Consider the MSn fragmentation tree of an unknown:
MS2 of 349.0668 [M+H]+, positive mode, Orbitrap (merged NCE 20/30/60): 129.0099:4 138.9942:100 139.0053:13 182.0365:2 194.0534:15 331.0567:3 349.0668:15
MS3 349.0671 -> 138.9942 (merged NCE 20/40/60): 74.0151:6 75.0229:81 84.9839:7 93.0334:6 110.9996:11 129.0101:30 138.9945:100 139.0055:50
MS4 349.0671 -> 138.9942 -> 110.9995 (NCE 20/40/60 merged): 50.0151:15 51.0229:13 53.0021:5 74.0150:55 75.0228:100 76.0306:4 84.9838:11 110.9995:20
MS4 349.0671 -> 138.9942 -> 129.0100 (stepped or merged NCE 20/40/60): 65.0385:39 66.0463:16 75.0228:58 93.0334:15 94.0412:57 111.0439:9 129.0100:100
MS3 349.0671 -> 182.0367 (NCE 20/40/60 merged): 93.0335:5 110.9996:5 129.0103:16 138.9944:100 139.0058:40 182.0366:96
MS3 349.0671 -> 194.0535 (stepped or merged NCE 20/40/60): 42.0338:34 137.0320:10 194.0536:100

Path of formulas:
C13H13ClF3N4O2+ -(C4H4F3N3O)-> C9H9ClNO+
C13H13ClF3N4O2+ -(C7H6ClNO)-> C6H7F3N3O+
Question: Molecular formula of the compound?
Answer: C13H12ClF3N4O2
Question: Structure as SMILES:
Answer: Cn1c(C(F)(F)F)nn(CCNC(=O)c2ccccc2Cl)c1=O
